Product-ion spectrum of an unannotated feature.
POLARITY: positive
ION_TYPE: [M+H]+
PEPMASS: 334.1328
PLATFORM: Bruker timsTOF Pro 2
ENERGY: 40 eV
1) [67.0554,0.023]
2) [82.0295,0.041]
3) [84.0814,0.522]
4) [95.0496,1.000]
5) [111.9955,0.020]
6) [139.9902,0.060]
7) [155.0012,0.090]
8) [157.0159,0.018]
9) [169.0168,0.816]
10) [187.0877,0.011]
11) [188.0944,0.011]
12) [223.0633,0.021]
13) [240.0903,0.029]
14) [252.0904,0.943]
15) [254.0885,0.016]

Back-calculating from [M+H]+, 334.1328 - 1.0073 yields a neutral mass of 333.1255 Da.
Accurate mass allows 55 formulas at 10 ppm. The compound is C17H20ClN3O2 (+3.4 ppm, 9 rings plus double bonds).
Observed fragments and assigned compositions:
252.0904 C12H15ClN3O+, loss of C5H6O
169.0168 C7H6ClN2O+, loss of C10H15NO
155.0012 C6H4ClN2O+, loss of C11H17NO
139.9902 C6H3ClNO+, loss of C11H18N2O
95.0496 C6H7O+, loss of C11H14ClN3O
84.0814 C5H10N+, loss of C12H11ClN2O2; tetrahydropyridinium (piperidine type)
82.0295 C4H4NO+, loss of C13H17ClN2O
Pieces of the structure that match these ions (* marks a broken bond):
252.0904 *CNc1ncc(C(=O)N2CCCCC2)cc1Cl
169.0168 *CNc1ncc(C(*)=O)cc1Cl
155.0012 *Nc1ncc(C(*)=O)cc1Cl
139.9902 *C(=O)c1cnc(*)c(Cl)c1
Verdict: Cc1ccoc1CNc1ncc(C(=O)N2CCCCC2)cc1Cl (formula C17H20ClN3O2).
Isomers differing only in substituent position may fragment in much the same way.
